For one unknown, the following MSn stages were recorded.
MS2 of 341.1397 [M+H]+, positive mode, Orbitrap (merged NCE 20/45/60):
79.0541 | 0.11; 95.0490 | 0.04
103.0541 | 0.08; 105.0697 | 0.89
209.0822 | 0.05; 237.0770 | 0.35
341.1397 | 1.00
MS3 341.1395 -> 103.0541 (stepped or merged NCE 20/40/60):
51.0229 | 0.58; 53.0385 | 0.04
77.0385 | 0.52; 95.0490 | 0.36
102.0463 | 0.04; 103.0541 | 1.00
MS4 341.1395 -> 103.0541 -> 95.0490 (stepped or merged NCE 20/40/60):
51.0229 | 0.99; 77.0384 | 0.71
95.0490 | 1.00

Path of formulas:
C21H17N4O+ -(C13H10N4O)-> C8H7+
What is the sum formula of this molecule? C21H16N4O. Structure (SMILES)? c1cccc(CCn2c(-c3ccco3)nc3nc4ccccc4nc32)c1.
